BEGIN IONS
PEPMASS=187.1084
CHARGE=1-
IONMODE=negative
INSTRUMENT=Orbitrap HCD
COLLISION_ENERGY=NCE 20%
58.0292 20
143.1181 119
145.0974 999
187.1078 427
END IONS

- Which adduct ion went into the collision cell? [M-H]-
- Formulas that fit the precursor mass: C8H16N2O3 (-2.2 ppm)
- What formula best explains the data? C8H16N2O3
- Major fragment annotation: 145.0974 C6H13N2O2-; 143.1181 C7H15N2O-
- Which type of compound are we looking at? Organic acids and derivatives / Carboxylic acids and derivatives
- Which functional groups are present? carboxylic acid; amide; primary amine
- Which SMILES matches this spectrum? CC(=O)NC(CCCCN)C(=O)O
